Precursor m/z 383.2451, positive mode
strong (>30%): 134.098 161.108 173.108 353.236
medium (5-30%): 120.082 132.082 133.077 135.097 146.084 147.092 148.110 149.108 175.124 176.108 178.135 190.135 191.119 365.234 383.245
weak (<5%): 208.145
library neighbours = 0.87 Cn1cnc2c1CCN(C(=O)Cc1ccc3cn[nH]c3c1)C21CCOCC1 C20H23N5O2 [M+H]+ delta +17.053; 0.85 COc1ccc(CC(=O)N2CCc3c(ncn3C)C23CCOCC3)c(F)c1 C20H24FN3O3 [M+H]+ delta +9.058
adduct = [M+H]+
candidate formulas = C22H30N4O2 (+2.5 ppm), C12H28F2N10O2 (+3.5 ppm), C12H34N10S2 (-8.1 ppm); 43 CHNOPSFCl formulas within 10 ppm
formula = C22H30N4O2
fragments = 353.236 C21H29N4O+, 173.108 C11H13N2+, 161.108 C10H13N2+
neutral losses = CH2O (formaldehyde) to 353.236
smiles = CN(C)c1cccc(CCC(=O)N2CCc3c(ncn3C)C23CCOCC3)c1
instrument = Bruker timsTOF Pro 2
collision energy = 40 eV
ccs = 189.8
